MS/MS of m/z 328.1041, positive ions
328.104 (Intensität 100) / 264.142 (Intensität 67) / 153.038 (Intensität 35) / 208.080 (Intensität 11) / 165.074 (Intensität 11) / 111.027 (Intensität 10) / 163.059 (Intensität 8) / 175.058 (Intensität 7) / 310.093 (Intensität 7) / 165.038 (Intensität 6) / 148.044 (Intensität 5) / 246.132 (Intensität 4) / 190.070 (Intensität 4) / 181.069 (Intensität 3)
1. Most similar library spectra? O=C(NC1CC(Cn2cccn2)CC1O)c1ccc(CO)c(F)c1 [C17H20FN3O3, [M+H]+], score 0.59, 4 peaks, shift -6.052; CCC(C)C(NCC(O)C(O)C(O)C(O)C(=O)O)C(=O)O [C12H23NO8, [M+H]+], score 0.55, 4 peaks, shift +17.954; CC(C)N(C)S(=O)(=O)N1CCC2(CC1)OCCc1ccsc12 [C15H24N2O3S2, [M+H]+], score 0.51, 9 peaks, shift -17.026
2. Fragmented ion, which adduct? [M+H]+
3. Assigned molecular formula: C15H21NO3S2
4. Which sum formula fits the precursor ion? C15H22NO3S2+
5. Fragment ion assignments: 310.093 C15H20NO2S2+, 208.080 C11H14NOS+, 175.058 C11H11S+, 165.074 C10H13S+, 165.038 C9H9OS+, 163.059 C10H11S+, 153.038 C8H9OS+, 111.027 C6H7S+
6. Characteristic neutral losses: H2O (water) to 310.093
7. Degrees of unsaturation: 6
8. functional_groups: sulfonamide; piperidine; thiophene
9. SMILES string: CC1(S(=O)(=O)N2CCC3(CC2)OCCc2ccsc23)CC1
10. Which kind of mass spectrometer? Bruker timsTOF Pro 2
11. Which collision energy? 20 eV
12. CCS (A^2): 172.9
